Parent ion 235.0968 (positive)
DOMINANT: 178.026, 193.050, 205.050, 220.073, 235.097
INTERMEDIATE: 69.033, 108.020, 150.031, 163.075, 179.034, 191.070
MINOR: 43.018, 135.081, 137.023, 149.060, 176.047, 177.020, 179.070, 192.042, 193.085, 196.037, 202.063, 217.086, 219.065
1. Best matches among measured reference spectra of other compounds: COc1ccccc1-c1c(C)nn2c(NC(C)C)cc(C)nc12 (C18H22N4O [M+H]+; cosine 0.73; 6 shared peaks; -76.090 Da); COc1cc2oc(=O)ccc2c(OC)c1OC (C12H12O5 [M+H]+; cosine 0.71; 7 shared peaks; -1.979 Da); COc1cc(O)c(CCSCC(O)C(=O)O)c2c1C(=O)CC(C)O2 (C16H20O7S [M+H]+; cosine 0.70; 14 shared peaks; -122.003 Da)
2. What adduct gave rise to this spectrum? [M+H]+
3. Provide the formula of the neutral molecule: C13H14O4
4. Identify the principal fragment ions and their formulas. 220.073 C12H12O4+, 205.050 C11H9O4+, 193.050 C10H9O4+, 178.026 C9H6O4+, 150.031 C8H6O3+
5. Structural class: Benzopyrans / 1-benzopyrans
6. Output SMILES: COc1cc2c(c3c1C(=O)CC(C)O3)CCO2
7. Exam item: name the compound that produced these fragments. Antibiotic LL-D253gamma
8. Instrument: Orbitrap ID-X
9. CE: NCE 45%
